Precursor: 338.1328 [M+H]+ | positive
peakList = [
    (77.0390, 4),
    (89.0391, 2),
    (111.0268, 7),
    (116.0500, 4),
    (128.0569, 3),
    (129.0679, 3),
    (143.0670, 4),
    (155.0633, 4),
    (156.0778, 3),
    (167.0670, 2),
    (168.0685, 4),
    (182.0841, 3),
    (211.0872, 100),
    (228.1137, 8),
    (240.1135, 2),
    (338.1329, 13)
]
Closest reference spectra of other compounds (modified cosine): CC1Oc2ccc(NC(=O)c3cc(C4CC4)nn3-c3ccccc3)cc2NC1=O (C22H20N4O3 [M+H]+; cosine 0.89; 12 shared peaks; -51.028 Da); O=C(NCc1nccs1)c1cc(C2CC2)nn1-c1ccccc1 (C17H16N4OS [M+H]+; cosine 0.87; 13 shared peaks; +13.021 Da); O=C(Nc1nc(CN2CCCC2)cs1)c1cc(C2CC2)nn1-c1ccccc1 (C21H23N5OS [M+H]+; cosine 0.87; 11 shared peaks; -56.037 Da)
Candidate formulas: C19H19N3OS (+1.9 ppm), C8H22ClF2N7OS (-2.3 ppm), C15H19N3O6 (-5.5 ppm); 57 CHNOPSFCl formulas within 10 ppm
Formula: C19H19N3OS
Fragment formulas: 228.1137 C13H14N3O+, 211.0872 C13H11N2O+, 111.0268 C6H7S+
Characteristic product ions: 77.0390 = phenyl
Best-matching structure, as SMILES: O=C(NCCc1cccs1)c1cc(C2CC2)nn1-c1ccccc1
Which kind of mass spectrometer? Bruker timsTOF Pro 2
Collision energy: 20/40/60 eV combined
CCS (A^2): 184.2
